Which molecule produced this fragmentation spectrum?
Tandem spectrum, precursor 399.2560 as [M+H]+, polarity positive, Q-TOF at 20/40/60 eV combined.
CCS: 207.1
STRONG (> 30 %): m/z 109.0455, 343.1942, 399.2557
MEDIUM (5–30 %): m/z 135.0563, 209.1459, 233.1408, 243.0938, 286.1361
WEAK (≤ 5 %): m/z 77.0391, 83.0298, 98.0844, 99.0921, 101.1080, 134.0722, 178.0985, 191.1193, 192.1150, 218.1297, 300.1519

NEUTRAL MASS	398.2482
PRECURSOR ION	C23H32FN4O+
FRAGMENTS	343.1942 C19H24FN4O+; 233.1408 C12H17N4O+; 209.1459 C12H18FN2+; 135.0563 C7H7N2O+; 109.0455 C7H6F+
NEUTRAL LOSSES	C4H8 (butene) to 343.1942
DIAGNOSTIC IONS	109.0455 = fluorobenzyl
FORMULA	C23H31FN4O
RDBE	10
GROUPS	amide; tertiary amine; benzene ring; piperazine; pyrazole; aryl fluoride
SMILES	CC1CN(Cc2ccc(F)cc2)CCN1C(=O)c1cc(C2CC2)n(C(C)(C)C)n1
NAME	1-(1-tert-butyl-5-cyclopropyl-1H-pyrazole-3-carbonyl)-4-[(4-fluorophenyl)methyl]-2-methylpiperazine
